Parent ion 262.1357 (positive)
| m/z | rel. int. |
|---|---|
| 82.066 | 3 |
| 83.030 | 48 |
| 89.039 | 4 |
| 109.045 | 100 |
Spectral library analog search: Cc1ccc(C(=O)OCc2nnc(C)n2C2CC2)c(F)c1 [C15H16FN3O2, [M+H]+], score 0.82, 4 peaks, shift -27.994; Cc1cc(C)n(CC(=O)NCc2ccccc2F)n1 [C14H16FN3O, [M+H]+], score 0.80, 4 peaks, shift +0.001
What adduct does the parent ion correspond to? [M+H]+
Candidate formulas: C16H20ClN (0.0 ppm), C6H18ClF2N7 (+1.5 ppm), C14H16FN3O (+2.6 ppm), C13H21ClFNO (-4.4 ppm), C9H19N5O2S (+9.5 ppm); 12 CHNOPSFCl formulas within 10 ppm
Q: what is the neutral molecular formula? C14H16FN3O
Are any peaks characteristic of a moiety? 109.045 = fluorobenzyl
Substructure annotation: tertiary amine, benzene ring, piperidine, aryl fluoride
SMILES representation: C1CN(Cc2cccc(F)c2)CCC1c1nnco1
What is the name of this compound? 1-[(3-fluorophenyl)methyl]-4-(1,3,4-oxadiazol-2-yl)piperidine
Instrument: Bruker timsTOF Pro 2
CE: 60 eV
CCS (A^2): 156.1
